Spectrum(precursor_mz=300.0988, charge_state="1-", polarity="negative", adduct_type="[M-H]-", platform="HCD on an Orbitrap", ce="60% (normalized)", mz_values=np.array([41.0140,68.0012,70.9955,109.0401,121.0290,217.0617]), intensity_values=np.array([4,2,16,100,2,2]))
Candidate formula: C15H15N3O4. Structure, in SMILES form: O=C(Nc1nnc(Cc2ccc3c(c2)OCCO3)o1)C1CC1.
